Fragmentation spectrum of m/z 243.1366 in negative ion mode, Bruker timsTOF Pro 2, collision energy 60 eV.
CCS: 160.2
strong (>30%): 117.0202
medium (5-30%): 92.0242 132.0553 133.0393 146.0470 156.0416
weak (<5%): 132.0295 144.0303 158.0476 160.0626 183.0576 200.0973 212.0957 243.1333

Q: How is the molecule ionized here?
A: [M-H]-
Q: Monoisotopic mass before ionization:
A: 244.1436
Q: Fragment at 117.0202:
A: C5HN4-
Q: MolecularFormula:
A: C12H16N6
Q: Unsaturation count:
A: 8
Q: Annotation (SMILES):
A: c1nc(N2CCC3(CCNC3)C2)c2[nH]cnc2n1
